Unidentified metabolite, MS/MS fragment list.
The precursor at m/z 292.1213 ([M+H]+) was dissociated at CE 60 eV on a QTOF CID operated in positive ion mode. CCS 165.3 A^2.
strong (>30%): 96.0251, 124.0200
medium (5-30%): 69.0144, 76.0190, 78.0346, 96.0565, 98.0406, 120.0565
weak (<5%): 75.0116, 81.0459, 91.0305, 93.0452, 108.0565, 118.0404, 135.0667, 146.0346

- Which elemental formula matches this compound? C13H14FN5O2
- Best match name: 3-fluoro-4-[(2S,4R)-4-methoxy-2-(1H-1,2,4-triazol-5-yl)pyrrolidine-1-carbonyl]pyridine
- Inferred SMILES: COC1CC(c2ncn[nH]2)N(C(=O)c2ccncc2F)C1
